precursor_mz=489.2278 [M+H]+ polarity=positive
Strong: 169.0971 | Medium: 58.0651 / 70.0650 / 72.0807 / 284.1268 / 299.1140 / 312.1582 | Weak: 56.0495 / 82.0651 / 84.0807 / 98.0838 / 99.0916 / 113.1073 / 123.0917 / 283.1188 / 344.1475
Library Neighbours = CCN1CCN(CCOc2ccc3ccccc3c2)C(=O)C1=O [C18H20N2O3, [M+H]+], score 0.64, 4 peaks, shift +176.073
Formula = C23H32N6O4S
Fragments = 72.0807 C4H10N+; 70.0650 C4H8N+; 58.0651 C3H8N+
Class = Benzenesulfonamides
Name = 2-[2-ethoxy-5-(4-ethylpiperazin-1-yl)sulfonylphenyl]-5-methyl-7-propyl-1H-imidazo[5,1-f][1,2,4]triazin-4-one
Smiles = CCCc1nc(C)c2c(=O)nc(-c3cc(S(=O)(=O)N4CCN(CC)CC4)ccc3OCC)[nH]n12
Instrument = Orbitrap ID-X
Collision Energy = NCE 60%
